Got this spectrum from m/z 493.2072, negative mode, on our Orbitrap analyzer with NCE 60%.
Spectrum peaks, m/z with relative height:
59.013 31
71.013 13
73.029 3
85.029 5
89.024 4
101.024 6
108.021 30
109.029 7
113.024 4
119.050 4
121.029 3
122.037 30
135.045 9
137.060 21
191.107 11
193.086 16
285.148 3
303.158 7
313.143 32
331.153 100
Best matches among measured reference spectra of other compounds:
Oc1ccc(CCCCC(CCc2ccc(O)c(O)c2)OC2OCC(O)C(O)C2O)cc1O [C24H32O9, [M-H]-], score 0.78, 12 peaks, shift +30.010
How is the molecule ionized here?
[M-H]-
exact_mass_neutral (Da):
494.2152
Candidate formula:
C25H34O10
Which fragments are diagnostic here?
59.013 = acetate or sugar cross-ring ion
Predicted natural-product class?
Shikimates and Phenylpropanoids; Diarylheptanoids
Connectivity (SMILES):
OCC1OC(OC(CCCCc2ccc(O)c(O)c2)CCc2ccc(O)c(O)c2)C(O)C(O)C1O
Substance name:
Rubranoside A
